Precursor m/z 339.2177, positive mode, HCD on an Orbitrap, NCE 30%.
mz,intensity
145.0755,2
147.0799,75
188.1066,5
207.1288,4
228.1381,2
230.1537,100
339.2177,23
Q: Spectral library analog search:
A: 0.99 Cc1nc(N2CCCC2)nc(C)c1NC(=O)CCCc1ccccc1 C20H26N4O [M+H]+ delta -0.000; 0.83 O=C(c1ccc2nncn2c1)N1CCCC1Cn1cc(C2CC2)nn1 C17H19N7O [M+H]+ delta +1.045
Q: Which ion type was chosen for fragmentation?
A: [M+H]+
Q: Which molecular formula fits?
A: C20H26N4O
Q: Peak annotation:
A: 230.1537 C15H20NO+, 188.1066 C12H14NO+, 147.0799 C10H11O+
Q: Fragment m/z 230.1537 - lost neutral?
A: C5H7N3
Q: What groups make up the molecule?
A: tertiary amine; benzene ring; piperidine; pyrimidine
Q: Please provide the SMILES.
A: n1cnccc1N(C)C1CCN(CCc2ccc3c(c2)CCO3)CC1
Q: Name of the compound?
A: N-{1-[2-(2,3-dihydro-1-benzofuran-5-yl)ethyl]piperidin-4-yl}-N-methylpyrimidin-4-amine
